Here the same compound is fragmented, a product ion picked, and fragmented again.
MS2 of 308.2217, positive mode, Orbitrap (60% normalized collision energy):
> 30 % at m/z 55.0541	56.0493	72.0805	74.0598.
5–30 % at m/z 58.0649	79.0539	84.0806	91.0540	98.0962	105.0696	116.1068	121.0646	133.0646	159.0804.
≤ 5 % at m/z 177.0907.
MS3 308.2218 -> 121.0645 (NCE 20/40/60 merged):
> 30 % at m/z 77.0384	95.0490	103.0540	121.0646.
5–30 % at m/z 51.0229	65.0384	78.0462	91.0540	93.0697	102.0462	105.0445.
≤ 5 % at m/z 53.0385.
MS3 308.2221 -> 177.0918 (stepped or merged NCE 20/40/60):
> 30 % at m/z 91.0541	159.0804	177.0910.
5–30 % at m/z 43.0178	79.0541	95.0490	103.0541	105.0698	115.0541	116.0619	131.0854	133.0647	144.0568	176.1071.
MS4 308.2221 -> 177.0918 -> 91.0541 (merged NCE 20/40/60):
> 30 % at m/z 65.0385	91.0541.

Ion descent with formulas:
C18H30NO3+ -(C10H21NO2)-> C8H9O+
C18H30NO3+ -(C7H17NO)-> C11H13O2+ -(C4H6O2)-> C7H7+
Adduct	[M+H]+
Formula	C18H29NO3
Smiles	c1cc(OCC(O)CNC(C)C)ccc1CCOCC1CC1
Name	Levobetaxolol
